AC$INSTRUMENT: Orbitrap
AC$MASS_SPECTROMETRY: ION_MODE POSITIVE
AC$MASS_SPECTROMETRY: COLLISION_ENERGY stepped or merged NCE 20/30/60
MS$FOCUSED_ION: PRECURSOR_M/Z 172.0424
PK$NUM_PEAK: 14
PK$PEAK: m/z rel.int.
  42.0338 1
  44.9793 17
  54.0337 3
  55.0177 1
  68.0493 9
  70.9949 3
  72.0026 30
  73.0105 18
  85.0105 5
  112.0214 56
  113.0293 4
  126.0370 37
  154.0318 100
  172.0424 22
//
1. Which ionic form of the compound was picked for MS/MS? [M+H]+
2. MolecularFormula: C7H9NO2S
3. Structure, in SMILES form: Cc1csc(CCC(=O)O)n1
4. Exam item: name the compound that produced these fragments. 3-(4-methyl-1,3-thiazol-2-yl)propanoic acid
